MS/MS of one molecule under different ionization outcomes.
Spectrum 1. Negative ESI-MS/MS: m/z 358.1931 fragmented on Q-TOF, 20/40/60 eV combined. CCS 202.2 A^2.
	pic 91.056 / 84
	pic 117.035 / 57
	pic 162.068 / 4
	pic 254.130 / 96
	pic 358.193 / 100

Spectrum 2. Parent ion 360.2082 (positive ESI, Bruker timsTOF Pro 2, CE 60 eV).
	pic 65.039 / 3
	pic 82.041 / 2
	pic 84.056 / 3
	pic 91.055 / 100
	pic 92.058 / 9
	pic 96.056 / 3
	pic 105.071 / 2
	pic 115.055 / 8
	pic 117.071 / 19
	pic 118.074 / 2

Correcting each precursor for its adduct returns 359.2004 from 358.1931 as [M-H]-; 359.2009 from 360.2082 as [M+H]+.
1. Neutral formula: C23H25N3O
2. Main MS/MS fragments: from the [M+H]+ precursor, 117.071 C9H9+, 115.055 C9H7+, 91.055 C7H7+
3. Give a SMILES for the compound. N(C(=O)C(CCc1ccccc1)c1ccccc1)c1cnn(CC2CC2)c1
4. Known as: N-[1-(cyclopropylmethyl)-1H-pyrazol-4-yl]-2,4-diphenylbutanamide
